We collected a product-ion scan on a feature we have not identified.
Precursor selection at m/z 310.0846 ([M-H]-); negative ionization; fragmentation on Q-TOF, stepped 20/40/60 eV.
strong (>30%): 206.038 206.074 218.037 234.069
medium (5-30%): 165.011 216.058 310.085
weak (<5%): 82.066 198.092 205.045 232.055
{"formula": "C15H18ClNO4", "smiles": "c1c(Cl)ccc(C)c1C(=O)N1CCCC1(COC)C(=O)O"}
